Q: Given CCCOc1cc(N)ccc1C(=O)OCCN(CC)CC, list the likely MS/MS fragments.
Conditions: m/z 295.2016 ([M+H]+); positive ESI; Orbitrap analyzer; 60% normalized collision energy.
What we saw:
Mz <- c(136.0389, 100.1117, 72.0804, 44.0493, 80.0491, 108.0440, 122.0597, 150.0909, 109.0518)
abundance <- c(100, 67, 32, 22, 15, 7, 4, 3, 2)
annotation <- c("C7H6NO2+", "C6H14N+", "C4H10N+", "C2H6N+", "C5H6N+", "C6H6NO+", "C7H8NO+", "C9H12NO+", "C6H7NO+")
